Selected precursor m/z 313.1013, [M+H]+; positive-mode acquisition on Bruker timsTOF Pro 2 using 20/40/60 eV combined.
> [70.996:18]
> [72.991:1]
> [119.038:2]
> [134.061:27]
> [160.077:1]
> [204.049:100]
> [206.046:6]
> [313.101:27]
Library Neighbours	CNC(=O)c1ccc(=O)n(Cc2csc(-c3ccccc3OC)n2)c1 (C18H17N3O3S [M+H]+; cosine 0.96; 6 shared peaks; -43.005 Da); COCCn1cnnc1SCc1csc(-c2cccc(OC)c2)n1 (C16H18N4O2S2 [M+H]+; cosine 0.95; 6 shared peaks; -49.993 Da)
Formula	C17H16N2O2S
Groups	methoxy; benzene ring; pyridine; thiazole
Smiles	COc1cccc(-c2nc(COc3ccc(C)cn3)cs2)c1
